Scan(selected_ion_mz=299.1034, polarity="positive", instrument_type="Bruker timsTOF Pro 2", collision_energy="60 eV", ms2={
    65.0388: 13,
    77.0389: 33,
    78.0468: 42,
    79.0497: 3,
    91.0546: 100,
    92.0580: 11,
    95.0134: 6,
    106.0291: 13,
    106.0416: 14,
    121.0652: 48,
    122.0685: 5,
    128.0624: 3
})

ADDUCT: [M+H]+
FORMULA: C16H14N2O4
GROUPS: amide, methoxy, benzene ring, furan
SMILES: COc1cccc(CNC(=O)c2ncoc2-c2ccco2)c1
